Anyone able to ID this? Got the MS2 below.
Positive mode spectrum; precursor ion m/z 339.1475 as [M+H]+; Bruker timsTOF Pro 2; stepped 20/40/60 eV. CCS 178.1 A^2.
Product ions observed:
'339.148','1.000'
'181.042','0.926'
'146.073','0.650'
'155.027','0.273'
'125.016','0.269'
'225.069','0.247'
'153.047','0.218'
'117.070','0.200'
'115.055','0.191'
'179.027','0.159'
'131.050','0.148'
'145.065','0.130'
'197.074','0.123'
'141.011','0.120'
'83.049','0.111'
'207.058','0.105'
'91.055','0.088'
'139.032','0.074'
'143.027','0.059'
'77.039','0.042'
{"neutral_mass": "338.1397", "precursor_ion": "C17H24ClN2O3+", "fragments": "181.042 C10H10ClO+; 155.027 C8H8ClO+; 125.016 C7H6Cl+", "diagnostic_ions": "125.016 = chlorobenzyl", "formula": "C17H23ClN2O3", "rdbe": "7", "groups": "lactam; tertiary amine; benzene ring; aryl chloride", "smiles": "c1c(Cl)ccc(OCC2CCCO2)c1CN1CCNC(=O)CC1", "name": "1-({5-chloro-2-[(oxolan-2-yl)methoxy]phenyl}methyl)-1,4-diazepan-5-one"}
